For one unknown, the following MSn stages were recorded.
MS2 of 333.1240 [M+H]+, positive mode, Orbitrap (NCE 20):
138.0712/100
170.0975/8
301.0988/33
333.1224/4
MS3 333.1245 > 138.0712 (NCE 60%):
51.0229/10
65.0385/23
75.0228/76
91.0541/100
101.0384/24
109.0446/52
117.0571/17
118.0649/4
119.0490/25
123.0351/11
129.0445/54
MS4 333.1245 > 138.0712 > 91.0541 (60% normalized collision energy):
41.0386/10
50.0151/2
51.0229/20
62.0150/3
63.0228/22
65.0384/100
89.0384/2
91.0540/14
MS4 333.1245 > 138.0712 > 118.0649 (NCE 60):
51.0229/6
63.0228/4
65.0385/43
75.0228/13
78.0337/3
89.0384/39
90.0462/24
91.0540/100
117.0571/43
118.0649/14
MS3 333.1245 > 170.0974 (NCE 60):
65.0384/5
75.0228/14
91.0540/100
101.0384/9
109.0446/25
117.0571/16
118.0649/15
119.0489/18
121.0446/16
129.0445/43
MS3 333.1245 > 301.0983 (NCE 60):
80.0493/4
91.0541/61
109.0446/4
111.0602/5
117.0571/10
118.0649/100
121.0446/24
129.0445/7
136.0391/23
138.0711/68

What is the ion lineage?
C17H18FN2O4+ -(C9H9NO4)-> C8H9FN+ -(CH2FN)-> C7H7+
C17H18FN2O4+ -(C9H9NO4)-> C8H9FN+ -(FH)-> C8H8N+
C17H18FN2O4+ -(C8H5NO3)-> C9H13FNO+
C17H18FN2O4+ -(CH4O)-> C16H14FN2O3+
- What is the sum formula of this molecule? C17H17FN2O4
- Suggested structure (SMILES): c12cc(NC(=O)NCC(OC)c3cccc(F)c3)ccc1OCO2
